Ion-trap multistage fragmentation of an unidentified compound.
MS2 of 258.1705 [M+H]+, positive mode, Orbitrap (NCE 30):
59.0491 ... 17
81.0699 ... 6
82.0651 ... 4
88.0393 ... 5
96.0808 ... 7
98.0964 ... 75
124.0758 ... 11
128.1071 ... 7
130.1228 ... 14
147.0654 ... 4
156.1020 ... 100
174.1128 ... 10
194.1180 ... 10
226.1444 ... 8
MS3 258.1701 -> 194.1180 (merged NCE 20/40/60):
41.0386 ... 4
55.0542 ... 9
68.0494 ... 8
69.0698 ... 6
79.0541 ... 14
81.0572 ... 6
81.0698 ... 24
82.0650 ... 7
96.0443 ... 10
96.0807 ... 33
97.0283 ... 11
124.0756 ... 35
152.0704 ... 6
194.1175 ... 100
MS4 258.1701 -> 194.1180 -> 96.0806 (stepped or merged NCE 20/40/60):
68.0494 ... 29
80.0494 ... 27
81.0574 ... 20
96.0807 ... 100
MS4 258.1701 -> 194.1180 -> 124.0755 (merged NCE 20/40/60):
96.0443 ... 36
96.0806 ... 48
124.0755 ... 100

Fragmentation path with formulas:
C13H24NO4+ -(C2H8O2)-> C11H16NO2+ -(C5H6O2)-> C6H10N+
C13H24NO4+ -(C2H8O2)-> C11H16NO2+ -(C4H6O)-> C7H10NO+
Question: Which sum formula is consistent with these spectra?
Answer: C13H23NO4
Question: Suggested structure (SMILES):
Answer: C1(C)CCN(C(=O)C(CC)C(=O)OC)CC1OC
